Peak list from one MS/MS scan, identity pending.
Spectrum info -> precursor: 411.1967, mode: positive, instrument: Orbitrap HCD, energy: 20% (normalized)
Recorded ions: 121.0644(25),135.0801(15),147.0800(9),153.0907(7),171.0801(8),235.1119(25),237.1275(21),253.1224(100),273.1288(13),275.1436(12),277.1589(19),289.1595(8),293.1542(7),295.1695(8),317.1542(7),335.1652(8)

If [M+H]+ is correct, the neutral compound is 411.1967 - 1.0073 = 410.1894 Da.
56 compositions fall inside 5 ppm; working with C22H28F2O5 (-2.6 ppm; RDBE 8).
Formulas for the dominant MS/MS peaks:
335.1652 C19H24FO4+, loss of C3H5FO
293.1542 C17H22FO3+, loss of C5H7FO2
289.1595 C18H22FO2+, loss of C4H7FO3
273.1288 C17H18FO2+, loss of C5H11FO3
253.1224 C17H17O2+, loss of C5H12F2O3
153.0907 C9H13O2+, loss of C13H16F2O3
147.0800 C10H11O+, loss of C12H18F2O4
135.0801 C9H11O+, loss of C13H18F2O4
121.0644 C8H9O+, loss of C14H20F2O4
Assigned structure C12CC(C)C(O)(C(=O)CO)C1(C)CC(O)C1(F)C2CC(F)C2=CC(=O)C=CC21C; molecular formula C22H28F2O5.
Assigned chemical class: Hydroxysteroids
